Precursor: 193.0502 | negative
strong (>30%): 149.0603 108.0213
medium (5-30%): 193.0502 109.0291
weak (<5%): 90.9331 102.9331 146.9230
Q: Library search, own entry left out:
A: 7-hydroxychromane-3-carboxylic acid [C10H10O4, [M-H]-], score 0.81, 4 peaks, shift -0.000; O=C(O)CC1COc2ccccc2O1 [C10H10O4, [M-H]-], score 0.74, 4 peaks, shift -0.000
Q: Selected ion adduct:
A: [M-H]-
Q: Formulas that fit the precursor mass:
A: C8H12F2OS (-1.1 ppm), C5H11ClN4O2 (+2.2 ppm), C10H10O4 (-2.2 ppm), C11H11FS (+4.8 ppm)
Q: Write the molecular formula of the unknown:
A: C10H10O4
Q: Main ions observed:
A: 149.0603 C9H9O2-, 109.0291 C6H5O2-, 108.0213 C6H4O2-
Q: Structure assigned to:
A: 3-methyl-2,3-dihydro-1,4-benzodioxine-2-carboxylic acid
Q: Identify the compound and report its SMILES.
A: CC1Oc2ccccc2OC1C(=O)O
Q: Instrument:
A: Orbitrap ID-X
Q: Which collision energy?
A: 15% (normalized)
